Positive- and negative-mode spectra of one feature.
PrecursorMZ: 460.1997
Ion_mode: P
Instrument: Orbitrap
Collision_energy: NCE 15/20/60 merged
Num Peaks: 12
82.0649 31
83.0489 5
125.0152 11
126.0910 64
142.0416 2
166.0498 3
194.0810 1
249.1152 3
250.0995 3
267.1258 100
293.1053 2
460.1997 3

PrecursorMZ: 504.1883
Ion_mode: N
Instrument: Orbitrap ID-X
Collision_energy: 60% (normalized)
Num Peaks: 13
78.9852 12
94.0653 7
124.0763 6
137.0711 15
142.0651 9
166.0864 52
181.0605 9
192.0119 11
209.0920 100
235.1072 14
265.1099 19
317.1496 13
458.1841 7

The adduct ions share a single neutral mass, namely 459.1924 from 460.1997 as [M+H]+, 459.1901 from 504.1883 as [M+HCOO]-.
FORMULA	C24H30ClN3O4
FRAGMENTS	from the [M+H]+ precursor, 267.1258 C14H20ClN2O+, 126.0910 C7H12NO+, 125.0152 C7H6Cl+, 83.0489 C5H7O+, 82.0649 C5H8N+
SMILES	CCOC(=O)c1c(C)[nH]c(C(=O)N2CCC(CC(=O)NCc3ccccc3Cl)CC2)c1C
